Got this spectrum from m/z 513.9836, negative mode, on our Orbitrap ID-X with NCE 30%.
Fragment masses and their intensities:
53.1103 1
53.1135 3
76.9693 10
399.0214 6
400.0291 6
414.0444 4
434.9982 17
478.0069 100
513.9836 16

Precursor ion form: [M-H]-. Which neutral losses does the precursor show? ClH (hydrogen chloride) to 478.0069. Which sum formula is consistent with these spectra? C20H13Cl2F2N3O5S. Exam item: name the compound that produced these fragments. Oglemilast. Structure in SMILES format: CS(=O)(=O)Nc1ccc2oc3c(OC(F)F)ccc(C(=O)Nc4c(Cl)cncc4Cl)c3c2c1.
